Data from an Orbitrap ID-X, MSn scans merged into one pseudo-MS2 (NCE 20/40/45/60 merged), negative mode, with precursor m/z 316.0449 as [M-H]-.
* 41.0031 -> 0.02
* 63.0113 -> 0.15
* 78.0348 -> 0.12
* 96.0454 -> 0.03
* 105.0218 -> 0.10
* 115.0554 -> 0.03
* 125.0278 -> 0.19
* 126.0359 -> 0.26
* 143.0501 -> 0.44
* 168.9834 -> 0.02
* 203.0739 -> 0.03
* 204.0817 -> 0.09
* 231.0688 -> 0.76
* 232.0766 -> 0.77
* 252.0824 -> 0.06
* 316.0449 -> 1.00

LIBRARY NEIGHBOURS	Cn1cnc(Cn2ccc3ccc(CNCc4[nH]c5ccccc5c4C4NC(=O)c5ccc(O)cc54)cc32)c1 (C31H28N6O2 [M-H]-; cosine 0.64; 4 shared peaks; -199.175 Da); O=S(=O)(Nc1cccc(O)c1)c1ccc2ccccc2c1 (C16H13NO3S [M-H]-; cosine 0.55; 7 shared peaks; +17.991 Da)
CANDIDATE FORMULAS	C16H12FNO3S (-0.1 ppm), C10H20ClNO4S2 (-0.2 ppm), C8H14ClF2N5O2S (-1.0 ppm), C11H15F4NOS2 (-3.0 ppm), C10H18Cl2FN3OS (-3.1 ppm); 35 CHNOPSFCl formulas within 5 ppm
FORMULA	C16H12FNO3S
PRECURSOR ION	C16H11FNO3S-
FRAGMENTS	126.0359 C6H5FNO-, 105.0218 C6H3NO-, 78.0348 C5H4N-
GROUPS	phenol, aniline nitrogen, sulfonamide, benzene ring, aryl fluoride
SMILES	O=S(=O)(Nc1cccc(O)c1F)c1cccc2ccccc12
